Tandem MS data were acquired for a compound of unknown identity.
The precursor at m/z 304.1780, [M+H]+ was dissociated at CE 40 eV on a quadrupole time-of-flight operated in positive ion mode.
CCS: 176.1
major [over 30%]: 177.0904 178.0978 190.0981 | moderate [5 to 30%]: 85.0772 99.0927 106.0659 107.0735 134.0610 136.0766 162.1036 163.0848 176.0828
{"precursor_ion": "C15H22N5O2+", "formula": "C15H21N5O2", "rdbe": "8", "smiles": "Cc1cc(C)c2c(OCC(=O)N3CCNCC3)nn(C)c2n1"}
